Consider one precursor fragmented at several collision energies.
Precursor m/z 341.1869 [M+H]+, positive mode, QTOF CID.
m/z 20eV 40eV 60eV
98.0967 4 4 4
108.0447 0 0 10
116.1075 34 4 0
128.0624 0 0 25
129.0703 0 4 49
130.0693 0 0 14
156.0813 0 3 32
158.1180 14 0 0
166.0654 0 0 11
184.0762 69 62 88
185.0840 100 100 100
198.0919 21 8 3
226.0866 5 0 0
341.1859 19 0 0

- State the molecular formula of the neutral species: C20H24N2O3
- Canonical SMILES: CC1CN(C(=O)COc2ccc(Nc3ccccc3)cc2)CC(C)O1
